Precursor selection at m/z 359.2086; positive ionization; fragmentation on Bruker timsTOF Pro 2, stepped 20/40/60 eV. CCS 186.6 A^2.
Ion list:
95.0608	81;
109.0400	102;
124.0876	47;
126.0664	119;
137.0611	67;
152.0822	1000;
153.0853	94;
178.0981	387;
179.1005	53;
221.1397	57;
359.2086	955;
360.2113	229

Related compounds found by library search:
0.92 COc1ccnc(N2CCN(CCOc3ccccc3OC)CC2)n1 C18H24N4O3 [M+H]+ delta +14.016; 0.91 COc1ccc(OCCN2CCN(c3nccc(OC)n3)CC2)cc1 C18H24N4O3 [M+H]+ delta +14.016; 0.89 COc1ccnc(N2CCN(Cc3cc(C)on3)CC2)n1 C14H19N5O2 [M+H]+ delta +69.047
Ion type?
[M+H]+
Which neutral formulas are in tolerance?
C16H33ClF2N2S (-2.2 ppm), C19H26N4O3 (+2.3 ppm), C11H30N6O5S (+4.1 ppm), C12H31FN6OS2 (+7.9 ppm); 44 CHNOPSFCl formulas within 10 ppm
Predicted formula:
C19H26N4O3
Main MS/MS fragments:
178.0981 C9H12N3O+, 152.0822 C7H10N3O+, 126.0664 C5H8N3O+
2D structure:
CCOc1ccccc1OCCN1CCN(c2nccc(OC)n2)CC1
